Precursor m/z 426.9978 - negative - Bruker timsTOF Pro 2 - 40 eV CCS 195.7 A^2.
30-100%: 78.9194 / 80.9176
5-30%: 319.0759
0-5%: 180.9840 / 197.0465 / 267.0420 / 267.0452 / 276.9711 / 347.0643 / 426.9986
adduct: [M-H]-
formula: C16H17BrN2O5S
fragments: 319.0759 C15H15N2O4S-, 78.9194 Br-
diagnostic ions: 78.9194 = bromide
groups: amide; sulfonamide; benzene ring; morpholine; furan; aryl bromide
smiles: Cc1cc(Br)oc1C(=O)Nc1ccc(S(=O)(=O)N2CCOCC2)cc1
name: 5-bromo-3-methyl-N-[4-(morpholine-4-sulfonyl)phenyl]furan-2-carboxamide
